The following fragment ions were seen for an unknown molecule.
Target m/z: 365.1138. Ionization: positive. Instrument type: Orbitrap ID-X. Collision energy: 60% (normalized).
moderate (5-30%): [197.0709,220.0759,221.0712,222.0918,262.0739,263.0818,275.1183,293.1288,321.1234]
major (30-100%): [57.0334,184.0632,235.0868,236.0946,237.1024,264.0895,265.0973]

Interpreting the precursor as [M+H]+ gives M = 365.1138 - 1.0073, i.e. 364.1065 Da.
My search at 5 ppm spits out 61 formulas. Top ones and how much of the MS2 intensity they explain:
C13H16N8O3S -0.2 ppm, 98%
C13H21F4O5P +0.7 ppm, 96%
C20H16N2O5 +1.7 ppm, 100%
C10H14F2N8O5 +2.8 ppm, 100%
Tie-break: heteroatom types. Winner C20H16N2O5 (+1.7 ppm, RDBE 14); runner-up C10H14F2N8O5 needs more element kinds.
Main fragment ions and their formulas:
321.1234 C19H17N2O3+, loss of carbon dioxide (CO2)
265.0973 C16H13N2O2+, loss of C4H4O3
264.0895 C16H12N2O2+, loss of C4H5O3
237.1024 C15H13N2O+, loss of C5H4O4
236.0946 C15H12N2O+, loss of C5H5O4
235.0868 C15H11N2O+, loss of C5H6O4
57.0334 C3H5O+, loss of C17H12N2O4
Pieces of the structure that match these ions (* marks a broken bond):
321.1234 *Cc1c(C(*)(O)CC)cc2n(c1=O)Cc1cc3c(O)cccc3nc1-2
265.0973 *Cc1c(*)cc2n(c1=O)Cc1cc3c(O)cccc3nc1-2
264.0895 *Cc1c(*)cc2n(c1=O)Cc1cc3c(O)cccc3nc1-2
57.0334 *C(*)(O)CC
Which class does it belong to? Alkaloids and derivatives > Camptothecins
The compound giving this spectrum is 10-Hydroxycamptothecin, C20H16N2O5, SMILES CCC1(O)C(=O)OCc2c1cc1n(c2=O)Cc2cc3c(O)cccc3nc2-1.
